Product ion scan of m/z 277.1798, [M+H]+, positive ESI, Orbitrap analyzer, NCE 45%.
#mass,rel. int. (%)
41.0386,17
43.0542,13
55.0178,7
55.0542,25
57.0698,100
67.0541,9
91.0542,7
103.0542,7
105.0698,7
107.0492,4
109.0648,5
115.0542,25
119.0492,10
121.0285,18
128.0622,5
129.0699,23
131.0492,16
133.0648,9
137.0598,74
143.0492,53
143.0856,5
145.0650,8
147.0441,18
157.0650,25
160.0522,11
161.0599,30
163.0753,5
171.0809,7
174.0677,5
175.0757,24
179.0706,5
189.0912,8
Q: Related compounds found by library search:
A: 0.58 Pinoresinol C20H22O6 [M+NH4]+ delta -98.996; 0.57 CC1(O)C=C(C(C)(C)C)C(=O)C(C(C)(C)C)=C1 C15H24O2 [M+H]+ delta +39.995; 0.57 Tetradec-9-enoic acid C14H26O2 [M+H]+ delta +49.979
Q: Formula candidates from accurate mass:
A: C17H24O3 (-0.1 ppm), C15H26F2S (+0.7 ppm), C12H25ClN4O (+3.0 ppm); 6 CHNOPSFCl formulas within 5 ppm
Q: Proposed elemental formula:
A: C17H24O3
Q: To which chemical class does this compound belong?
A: Cinnamic acids and derivatives / Hydroxycinnamic acids and derivatives
Q: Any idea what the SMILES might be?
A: O(C)c1cc(C=CC(=O)CCCCCCC)ccc1O
